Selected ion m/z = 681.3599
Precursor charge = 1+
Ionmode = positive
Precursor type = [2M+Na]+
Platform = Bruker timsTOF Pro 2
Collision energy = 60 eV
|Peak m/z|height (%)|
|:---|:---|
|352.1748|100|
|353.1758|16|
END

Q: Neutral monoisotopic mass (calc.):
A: 329.1852
Q: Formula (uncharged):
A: C17H23N5O2
Q: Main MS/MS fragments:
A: 352.1748 C17H23N5NaO2+
